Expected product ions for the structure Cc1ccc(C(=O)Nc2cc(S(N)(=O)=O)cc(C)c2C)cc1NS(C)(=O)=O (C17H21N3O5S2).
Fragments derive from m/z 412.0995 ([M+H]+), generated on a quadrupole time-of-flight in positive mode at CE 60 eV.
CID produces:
> 30 %: 105.058 [C7H7N+],106.065 [C7H8N+],224.096,225.102,239.118,253.098
5–30 %: 214.087,240.115
Ion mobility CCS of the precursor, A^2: 205.0
